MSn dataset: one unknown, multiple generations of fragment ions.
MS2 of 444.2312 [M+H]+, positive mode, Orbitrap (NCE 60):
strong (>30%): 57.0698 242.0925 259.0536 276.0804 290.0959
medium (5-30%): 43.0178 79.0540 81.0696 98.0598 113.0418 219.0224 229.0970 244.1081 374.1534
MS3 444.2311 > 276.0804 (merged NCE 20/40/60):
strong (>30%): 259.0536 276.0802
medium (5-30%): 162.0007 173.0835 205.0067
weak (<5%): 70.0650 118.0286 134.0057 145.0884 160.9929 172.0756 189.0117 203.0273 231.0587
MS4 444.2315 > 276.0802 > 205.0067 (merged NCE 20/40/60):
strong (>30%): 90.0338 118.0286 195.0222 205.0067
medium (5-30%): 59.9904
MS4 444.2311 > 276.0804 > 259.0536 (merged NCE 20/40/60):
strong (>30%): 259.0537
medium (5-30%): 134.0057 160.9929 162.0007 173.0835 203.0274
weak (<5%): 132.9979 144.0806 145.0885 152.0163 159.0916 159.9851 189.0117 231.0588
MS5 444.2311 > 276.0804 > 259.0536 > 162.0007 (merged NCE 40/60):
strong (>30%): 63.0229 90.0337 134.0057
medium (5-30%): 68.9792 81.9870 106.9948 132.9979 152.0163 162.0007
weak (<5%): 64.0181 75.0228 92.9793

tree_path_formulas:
C24H34N3O3S+ -(C11H20O)-> C13H14N3O2S+ -(H3N)-> C13H11N2O2S+
Suggest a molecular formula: C24H33N3O3S
Inferred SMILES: CCCCCn1c(SCC(=O)C(C)(C)C)nc2cc(C(=O)N3CCCC3)ccc2c1=O
